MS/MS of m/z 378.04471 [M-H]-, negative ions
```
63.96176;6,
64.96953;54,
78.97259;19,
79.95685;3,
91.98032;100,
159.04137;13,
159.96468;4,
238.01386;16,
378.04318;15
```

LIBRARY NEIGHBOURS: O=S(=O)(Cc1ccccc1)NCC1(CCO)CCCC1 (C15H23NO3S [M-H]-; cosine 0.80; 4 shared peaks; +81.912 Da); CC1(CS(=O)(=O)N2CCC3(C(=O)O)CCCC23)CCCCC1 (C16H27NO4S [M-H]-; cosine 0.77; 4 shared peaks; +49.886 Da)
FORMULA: C15H16F3NO3S2
RDBE: 7
SMILES: COC(CNS(=O)(=O)Cc1ccc(C(F)(F)F)cc1)c1ccsc1
INSTRUMENT: Orbitrap ID-X
COLLISION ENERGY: NCE 30%
